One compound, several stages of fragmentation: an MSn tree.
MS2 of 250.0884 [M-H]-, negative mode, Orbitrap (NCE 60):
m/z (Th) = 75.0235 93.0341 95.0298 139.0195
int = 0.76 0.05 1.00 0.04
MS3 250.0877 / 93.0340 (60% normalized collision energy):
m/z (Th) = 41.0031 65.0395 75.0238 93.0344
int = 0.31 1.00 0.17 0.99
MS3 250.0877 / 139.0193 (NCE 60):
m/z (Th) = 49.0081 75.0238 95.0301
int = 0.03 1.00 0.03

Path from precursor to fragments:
C13H13FNO3-, minus C7H8FNO2 gives C6H5O-
Question: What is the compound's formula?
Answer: C13H14FNO3
Question: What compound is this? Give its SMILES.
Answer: O=C(O)C1CCCN(C(=O)c2ccccc2F)C1
